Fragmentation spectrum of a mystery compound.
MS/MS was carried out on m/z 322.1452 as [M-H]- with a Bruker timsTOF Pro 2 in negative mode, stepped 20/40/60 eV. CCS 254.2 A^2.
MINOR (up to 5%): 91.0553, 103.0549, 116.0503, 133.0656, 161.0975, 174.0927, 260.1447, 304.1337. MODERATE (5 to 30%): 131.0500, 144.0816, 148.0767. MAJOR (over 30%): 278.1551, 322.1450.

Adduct [M-H]- -> M = 322.1452 + 1.0073 = 323.1525 Da
Against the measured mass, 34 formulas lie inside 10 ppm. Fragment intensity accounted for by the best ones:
C20H21NO3 +1.0 ppm, 100%
C17H22FNO4 -2.5 ppm, 100%
C14H22N5O2P +4.2 ppm, 96%
Parsimony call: C20H21NO3 (+1.0 ppm, RDBE 11) beats C17H22FNO4, which covers the fragments equally but needs more heteroatom kinds.
Sub-formulas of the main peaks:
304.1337 C20H18NO2-, loss of water (H2O)
278.1551 C19H20NO-, loss of carbon dioxide (CO2)
260.1447 C19H18N-, loss of CH2O3
174.0927 C11H12NO-, loss of C9H8O2
148.0767 C9H10NO-, loss of C11H10O2
144.0816 C10H10N-, loss of C10H10O3
131.0500 C9H7O-, loss of C11H13NO2
103.0549 C8H7-, loss of C12H13NO3
Rough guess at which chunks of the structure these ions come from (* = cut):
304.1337 *C(=O)c1ccccc1CCC(=O)N1Cc2ccccc2C1CC
278.1551 *c1ccccc1CCC(=O)N1Cc2ccccc2C1CC
174.0927 *C(=O)N1Cc2ccccc2C1CC
148.0767 *C(=O)N1Cc2ccccc2C1*
These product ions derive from CCC1c2ccccc2CN1C(=O)CCc1ccccc1C(=O)O, molecular formula C20H21NO3.
